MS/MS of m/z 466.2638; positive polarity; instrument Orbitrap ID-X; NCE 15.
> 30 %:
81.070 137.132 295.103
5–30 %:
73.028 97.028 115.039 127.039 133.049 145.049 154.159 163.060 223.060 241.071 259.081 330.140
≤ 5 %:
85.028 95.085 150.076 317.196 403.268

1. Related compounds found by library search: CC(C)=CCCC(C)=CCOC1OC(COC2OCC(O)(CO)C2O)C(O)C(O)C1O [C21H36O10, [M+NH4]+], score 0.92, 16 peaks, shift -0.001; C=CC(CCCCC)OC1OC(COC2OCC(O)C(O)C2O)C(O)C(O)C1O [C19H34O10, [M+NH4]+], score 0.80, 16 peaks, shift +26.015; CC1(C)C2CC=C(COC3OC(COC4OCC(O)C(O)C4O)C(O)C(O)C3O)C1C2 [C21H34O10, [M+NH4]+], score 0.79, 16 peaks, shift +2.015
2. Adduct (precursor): [M+NH4]+
3. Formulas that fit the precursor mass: C21H36O10 (-1.9 ppm), C23H30F6N2 (-3.0 ppm), C23H38F2O2S2 (+4.1 ppm); 73 CHNOPSFCl formulas within 5 ppm
4. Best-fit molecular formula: C21H36O10
5. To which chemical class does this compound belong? Fatty acyl glycosides
6. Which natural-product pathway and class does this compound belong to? Terpenoids > Monoterpenoids > Acyclic monoterpenoids
7. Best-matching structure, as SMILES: C=CC(C)(CCC=C(C)C)OC1OC(COC2OCC(O)C(O)C2O)C(O)C(O)C1O
8. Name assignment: (R)-Linalyl beta-vicianoside
